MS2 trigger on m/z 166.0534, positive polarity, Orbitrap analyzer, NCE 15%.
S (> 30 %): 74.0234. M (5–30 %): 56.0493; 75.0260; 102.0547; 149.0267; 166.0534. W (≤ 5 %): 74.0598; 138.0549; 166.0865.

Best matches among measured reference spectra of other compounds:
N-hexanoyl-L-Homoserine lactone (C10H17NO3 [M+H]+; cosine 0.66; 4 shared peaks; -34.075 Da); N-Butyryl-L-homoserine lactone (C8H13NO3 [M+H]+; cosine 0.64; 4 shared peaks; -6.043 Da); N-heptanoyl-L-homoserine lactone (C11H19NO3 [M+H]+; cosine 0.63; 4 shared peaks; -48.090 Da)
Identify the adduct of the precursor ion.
[M+H]+
Neutral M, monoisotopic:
165.0460
Formulas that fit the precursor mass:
C5H11NO3S (+1.0 ppm), C5H9ClFN3 (-4.7 ppm)
Which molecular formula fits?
C5H11NO3S
Fragmentation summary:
149.0267 C5H9O3S+; 102.0547 C4H8NO2+; 75.0260 C3H7S+; 74.0234 C2H4NO2+; 56.0493 C3H6N+
Compound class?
Carboxylic acids and derivatives / Amino acids, peptides, and analogues
Natural-product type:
Amino acids and Peptides; Small peptides; Aminoacids
Can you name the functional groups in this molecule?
carboxylic acid; primary amine
Identify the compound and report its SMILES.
C[S+]([O-])CCC(N)C(=O)O
